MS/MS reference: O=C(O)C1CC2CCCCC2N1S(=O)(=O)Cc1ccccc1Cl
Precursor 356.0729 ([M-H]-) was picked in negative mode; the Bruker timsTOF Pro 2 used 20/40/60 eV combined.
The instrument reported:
Mz = 168.103, intensity = 100 / Mz = 356.074, intensity = 50 / Mz = 125.016, intensity = 9 / Mz = 188.979, intensity = 8 / Mz = 276.117, intensity = 2
